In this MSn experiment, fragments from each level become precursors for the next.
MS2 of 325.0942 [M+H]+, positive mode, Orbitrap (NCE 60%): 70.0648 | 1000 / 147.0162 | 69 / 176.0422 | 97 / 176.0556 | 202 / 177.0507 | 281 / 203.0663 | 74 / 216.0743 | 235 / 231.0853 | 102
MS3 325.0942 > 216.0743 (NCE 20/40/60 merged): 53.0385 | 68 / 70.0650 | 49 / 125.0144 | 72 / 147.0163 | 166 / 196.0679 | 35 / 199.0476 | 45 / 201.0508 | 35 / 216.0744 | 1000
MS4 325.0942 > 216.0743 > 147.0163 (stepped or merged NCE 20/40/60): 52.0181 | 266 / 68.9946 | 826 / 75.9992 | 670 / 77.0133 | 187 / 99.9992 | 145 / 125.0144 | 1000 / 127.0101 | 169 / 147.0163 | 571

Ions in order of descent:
C11H16F3N4O2S+ -(C2H7NO2S)-> C9H9F3N3+ -(C4H7N)-> C5H2F3N2+
{"formula": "C11H15F3N4O2S", "smiles": "CN(C1CCN(c2cc(C(F)(F)F)ncn2)C1)S(C)(=O)=O"}
